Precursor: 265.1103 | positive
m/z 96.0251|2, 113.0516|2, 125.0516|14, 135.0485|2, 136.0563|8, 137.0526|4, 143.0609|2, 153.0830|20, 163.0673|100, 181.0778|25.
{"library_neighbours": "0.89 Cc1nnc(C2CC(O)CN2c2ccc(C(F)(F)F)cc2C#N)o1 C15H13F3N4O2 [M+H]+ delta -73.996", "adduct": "[M+H]+", "candidate_formulas": "C12H13FN4O2 (+2.9 ppm), C15H12N4O (+7.2 ppm), C9H17FN4O2S (-9.9 ppm); 21 CHNOPSFCl formulas within 10 ppm", "formula": "C12H13FN4O2", "smiles": "Cc1noc(C2CC(O)CN2c2ncccc2F)n1", "instrument": "Bruker timsTOF Pro 2", "collision_energy": "40 eV", "ccs": "153.7"}
